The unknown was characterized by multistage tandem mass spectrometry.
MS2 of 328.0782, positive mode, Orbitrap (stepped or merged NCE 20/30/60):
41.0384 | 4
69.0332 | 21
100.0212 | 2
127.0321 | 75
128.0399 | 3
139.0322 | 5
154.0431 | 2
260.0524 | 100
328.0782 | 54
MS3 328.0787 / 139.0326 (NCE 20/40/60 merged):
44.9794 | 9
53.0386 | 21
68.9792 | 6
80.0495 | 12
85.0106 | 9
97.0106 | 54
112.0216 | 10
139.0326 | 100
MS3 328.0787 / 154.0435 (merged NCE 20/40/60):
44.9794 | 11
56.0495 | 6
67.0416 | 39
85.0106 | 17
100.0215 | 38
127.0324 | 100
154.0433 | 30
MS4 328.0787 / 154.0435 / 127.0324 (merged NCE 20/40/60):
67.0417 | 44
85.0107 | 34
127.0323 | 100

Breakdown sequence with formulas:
C13H18N3O3S2+, minus C7H11NO3S gives C6H7N2S+
C13H18N3O3S2+, minus C7H10O3S gives C6H8N3S+, minus CHN gives C5H7N2S+
Q: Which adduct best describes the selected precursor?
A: [M+H]+
Q: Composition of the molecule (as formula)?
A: C13H17N3O3S2
Q: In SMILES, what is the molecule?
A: O=C(Nc1nc2c(s1)CN(S(=O)(=O)C1CC1)CC2)C1CC1
Q: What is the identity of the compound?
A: N-[5-(cyclopropanesulfonyl)-4H,5H,6H,7H-[1,3]thiazolo[5,4-c]pyridin-2-yl]cyclopropanecarboxamide
